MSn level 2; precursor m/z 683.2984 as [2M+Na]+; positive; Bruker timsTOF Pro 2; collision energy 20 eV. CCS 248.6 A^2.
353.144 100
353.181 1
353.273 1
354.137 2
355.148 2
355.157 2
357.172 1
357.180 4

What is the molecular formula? C16H21F3N2O2.
